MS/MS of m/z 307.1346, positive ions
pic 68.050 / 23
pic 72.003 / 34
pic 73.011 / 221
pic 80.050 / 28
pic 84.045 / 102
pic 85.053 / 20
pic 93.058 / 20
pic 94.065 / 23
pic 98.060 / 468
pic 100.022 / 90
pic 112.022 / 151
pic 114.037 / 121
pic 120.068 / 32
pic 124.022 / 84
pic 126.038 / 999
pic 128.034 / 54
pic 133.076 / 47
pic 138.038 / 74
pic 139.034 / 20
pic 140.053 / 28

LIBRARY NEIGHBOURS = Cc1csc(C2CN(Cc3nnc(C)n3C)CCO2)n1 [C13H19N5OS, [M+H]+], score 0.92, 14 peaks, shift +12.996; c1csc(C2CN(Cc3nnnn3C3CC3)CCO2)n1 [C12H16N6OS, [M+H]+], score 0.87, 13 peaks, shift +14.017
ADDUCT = [M+H]+
CANDIDATE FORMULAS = C10H19FN6O2S (-0.3 ppm), C13H18N6OS (+3.4 ppm), C15H19ClN4O (+8.4 ppm); 41 CHNOPSFCl formulas within 10 ppm
FORMULA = C13H18N6OS
FRAGMENTS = 138.038 C7H8NS+, 126.038 C6H8NS+, 124.022 C6H6NS+, 114.037 C5H8NS+, 112.022 C5H6NS+, 100.022 C4H6NS+, 98.060 C5H8NO+, 84.045 C4H6NO+
SMILES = C1CC1n1nnnc1CN1CCOC(c2nc(C)cs2)C1
INSTRUMENT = Bruker timsTOF Pro 2
COLLISION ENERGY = 60 eV
CCS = 165.3
